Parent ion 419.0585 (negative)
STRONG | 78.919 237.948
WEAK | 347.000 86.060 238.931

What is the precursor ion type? [M-H]-
What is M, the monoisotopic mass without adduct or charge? 420.0660
Which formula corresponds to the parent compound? C17H20BrF3N2O2
Can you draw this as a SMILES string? CC(C)C(=O)N1CCC(C(=O)Nc2ccc(Br)cc2C(F)(F)F)CC1
State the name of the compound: N-[4-bromo-2-(trifluoromethyl)phenyl]-1-(2-methylpropanoyl)piperidine-4-carboxamide
Which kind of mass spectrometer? Bruker timsTOF Pro 2
CE: 60 eV
CCS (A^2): 188.3
